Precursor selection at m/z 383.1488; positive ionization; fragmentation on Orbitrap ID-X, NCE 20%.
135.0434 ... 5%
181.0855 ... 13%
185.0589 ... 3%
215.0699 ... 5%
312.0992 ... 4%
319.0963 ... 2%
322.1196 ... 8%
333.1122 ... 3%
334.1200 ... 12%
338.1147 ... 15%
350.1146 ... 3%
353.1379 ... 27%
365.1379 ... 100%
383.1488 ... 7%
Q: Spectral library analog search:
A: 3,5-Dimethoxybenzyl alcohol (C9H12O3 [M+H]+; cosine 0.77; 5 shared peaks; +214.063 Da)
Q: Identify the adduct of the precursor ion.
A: [M+H-2H2O]+
Q: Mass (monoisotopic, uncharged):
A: 418.1628
Q: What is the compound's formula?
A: C22H26O8
Q: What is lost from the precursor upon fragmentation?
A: H2O (water) to 365.1379; CH2O (formaldehyde) to 353.1379
Q: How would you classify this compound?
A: Lignans, neolignans and related compounds / Aryltetralin lignans
Q: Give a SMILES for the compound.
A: COc1cc(C2c3cc4c(cc3C(O)C(CO)C2CO)OCO4)cc(OC)c1OC
Q: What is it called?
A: Picropodophyllol
